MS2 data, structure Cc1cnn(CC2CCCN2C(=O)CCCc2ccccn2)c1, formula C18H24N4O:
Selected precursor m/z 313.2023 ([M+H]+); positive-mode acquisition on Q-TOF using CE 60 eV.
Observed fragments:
    78.034	4 <C5H4N+>
    84.081	30 <C5H10N+>
    92.050	26 <C6H6N+>
    118.065	2 <C8H8N+>
    120.081	100 <C8H10N+>
    138.092	33 <C8H12NO+>
    148.077	4 <C9H10NO+>
